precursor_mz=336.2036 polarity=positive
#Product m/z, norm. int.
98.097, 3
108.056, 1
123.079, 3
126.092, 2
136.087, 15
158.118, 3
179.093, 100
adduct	[M+H]+
formula	C16H25N5O3
fragments	179.093 C8H11N4O+; 158.118 C8H16NO2+; 136.087 C7H10N3+
smiles	COC(=O)C1(C)CN(C(=O)NCCc2nnc3n2CCC3)CC1C
instrument	Bruker timsTOF Pro 2
collision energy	40 eV
ccs	181.7
